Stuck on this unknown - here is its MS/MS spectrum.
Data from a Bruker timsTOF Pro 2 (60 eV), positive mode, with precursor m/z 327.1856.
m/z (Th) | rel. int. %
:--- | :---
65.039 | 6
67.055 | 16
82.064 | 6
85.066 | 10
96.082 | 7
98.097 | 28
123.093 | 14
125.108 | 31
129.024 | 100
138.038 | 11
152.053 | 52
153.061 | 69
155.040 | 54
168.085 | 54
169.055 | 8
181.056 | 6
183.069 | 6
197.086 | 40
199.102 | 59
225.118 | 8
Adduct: [M+H]+
Precursor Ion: C15H27N4O2S+
Fragments: 199.102 C8H15N4S+, 155.040 C5H7N4S+, 129.024 C3H5N4S+
Formula: C15H26N4O2S
Smiles: C1CCC(Cn2c(SCCO)nnc2N2CCC(C)CC2)O1
